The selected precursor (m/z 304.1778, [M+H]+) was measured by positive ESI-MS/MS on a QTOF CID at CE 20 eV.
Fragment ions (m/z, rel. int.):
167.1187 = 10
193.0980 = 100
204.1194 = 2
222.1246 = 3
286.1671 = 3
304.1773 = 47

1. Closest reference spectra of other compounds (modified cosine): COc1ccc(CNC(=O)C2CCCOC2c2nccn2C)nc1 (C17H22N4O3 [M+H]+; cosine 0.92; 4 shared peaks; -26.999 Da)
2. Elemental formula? C15H21N5O2
3. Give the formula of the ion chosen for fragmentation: C15H22N5O2+
4. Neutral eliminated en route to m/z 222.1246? C4H6N2
5. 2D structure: Cc1cc(NC(=O)C2CCCOC2c2nccn2C)nn1C
